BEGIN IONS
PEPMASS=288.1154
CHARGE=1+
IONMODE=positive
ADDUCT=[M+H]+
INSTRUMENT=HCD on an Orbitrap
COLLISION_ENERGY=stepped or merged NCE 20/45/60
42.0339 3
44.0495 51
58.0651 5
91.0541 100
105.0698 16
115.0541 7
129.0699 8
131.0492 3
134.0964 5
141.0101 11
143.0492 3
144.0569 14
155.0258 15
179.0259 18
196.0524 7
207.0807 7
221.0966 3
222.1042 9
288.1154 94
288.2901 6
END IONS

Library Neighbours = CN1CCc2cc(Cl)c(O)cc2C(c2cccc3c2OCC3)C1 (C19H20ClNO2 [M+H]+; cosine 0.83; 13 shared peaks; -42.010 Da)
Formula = C17H18ClNO
Fragments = 196.0524 C10H11ClNO+, 179.0259 C10H8ClO+, 155.0258 C8H8ClO+, 141.0101 C7H6ClO+, 129.0699 C10H9+, 105.0698 C8H9+, 91.0541 C7H7+, 44.0495 C2H6N+
Class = Organoheterocyclic compounds > Benzazepines
Smiles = CN1CCc2cc(Cl)c(O)cc2C(c2ccccc2)C1
Name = UNII-UGT5535REQ
